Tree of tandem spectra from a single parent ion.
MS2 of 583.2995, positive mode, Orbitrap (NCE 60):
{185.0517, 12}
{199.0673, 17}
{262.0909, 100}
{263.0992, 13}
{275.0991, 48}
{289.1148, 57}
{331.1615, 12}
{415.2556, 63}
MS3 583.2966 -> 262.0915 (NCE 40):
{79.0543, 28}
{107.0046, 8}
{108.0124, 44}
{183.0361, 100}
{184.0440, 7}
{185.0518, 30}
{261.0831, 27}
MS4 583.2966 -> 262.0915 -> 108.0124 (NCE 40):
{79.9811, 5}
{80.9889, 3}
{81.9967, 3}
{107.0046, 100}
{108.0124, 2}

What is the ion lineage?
C37H44O4P+ -(C19H29O4)-> C18H15P+
Adduct: [M]+
Formula: C37H44O4P+
Smiles: COc1cc(C(=O)OCCCCCCCCCCC[P+](c2ccccc2)(c2ccccc2)c2ccccc2)ccc1O
